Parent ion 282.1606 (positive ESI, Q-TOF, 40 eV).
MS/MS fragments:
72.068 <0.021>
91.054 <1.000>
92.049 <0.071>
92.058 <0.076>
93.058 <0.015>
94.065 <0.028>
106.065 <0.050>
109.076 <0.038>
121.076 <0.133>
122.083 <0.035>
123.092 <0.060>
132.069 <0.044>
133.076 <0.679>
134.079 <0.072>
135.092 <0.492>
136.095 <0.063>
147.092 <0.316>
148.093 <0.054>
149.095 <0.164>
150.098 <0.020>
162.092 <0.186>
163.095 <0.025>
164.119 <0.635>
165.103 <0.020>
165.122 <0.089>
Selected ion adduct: [M+H]+
Neutral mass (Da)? 281.1528
What's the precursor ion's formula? C17H20N3O+
Annotate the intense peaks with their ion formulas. 164.119 C9H14N3+, 162.092 C10H12NO+, 147.092 C9H11N2+, 135.092 C8H11N2+, 133.076 C8H9N2+, 121.076 C7H9N2+, 92.049 C6H6N+, 91.054 C7H7+
Suggest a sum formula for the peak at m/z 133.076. C8H9N2+
Going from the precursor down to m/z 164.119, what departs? C8H6O
Which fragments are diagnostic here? 91.054 = benzyl/tropylium
Predicted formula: C17H19N3O
Hydrogen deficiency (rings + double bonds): 10
Contained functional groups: amide, benzene ring, pyridine
SMILES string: C(=O)(Cc1ccccc1)N1CCN(C)c2ncccc2C1
